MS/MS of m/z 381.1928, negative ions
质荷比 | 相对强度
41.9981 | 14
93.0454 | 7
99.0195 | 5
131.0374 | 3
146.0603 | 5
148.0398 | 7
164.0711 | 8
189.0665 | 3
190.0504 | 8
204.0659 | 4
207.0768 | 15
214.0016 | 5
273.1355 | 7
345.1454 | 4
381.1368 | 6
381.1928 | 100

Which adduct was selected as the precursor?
[M-H]-
Neutral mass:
382.2005
Formula:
C21H26N4O3
Which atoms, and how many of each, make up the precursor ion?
C21H25N4O3-
What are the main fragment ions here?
273.1355 C14H17N4O2-; 207.0768 C10H11N2O3-; 190.0504 C10H8NO3-; 164.0711 C9H10NO2-; 148.0398 C8H6NO2-; 99.0195 C3H3N2O2-; 93.0454 C5H5N2-; 41.9981 CNO-
Write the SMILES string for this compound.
c1ccc(C(=O)NCC(=O)NCC2CCN(c3ccncc3)CC2)cc1OC
Which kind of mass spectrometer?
Orbitrap ID-X
Energy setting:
NCE 20/45/60 merged
